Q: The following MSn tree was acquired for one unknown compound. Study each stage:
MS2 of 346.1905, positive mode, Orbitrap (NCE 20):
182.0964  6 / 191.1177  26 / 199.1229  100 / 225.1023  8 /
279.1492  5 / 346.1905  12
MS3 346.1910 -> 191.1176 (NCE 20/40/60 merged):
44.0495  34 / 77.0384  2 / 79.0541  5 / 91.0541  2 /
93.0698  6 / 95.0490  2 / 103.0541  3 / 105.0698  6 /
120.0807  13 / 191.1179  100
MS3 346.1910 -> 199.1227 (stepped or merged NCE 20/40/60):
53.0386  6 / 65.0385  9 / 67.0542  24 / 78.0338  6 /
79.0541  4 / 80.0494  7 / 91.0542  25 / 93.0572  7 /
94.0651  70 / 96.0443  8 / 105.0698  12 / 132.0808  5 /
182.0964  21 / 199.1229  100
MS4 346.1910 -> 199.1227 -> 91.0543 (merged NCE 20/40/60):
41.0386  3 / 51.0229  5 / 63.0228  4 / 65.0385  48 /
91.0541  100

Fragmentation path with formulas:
C22H24N3O+ -(C11H9N)-> C11H15N2O+
C22H24N3O+ -(C9H9NO)-> C13H15N2+ -(C6H8N2)-> C7H7+
adduct: [M+H]+
formula: C22H23N3O
smiles: C1Cn2cccc2C(c2ccccc2)N1C(=O)Nc1ccc(C)c(C)c1
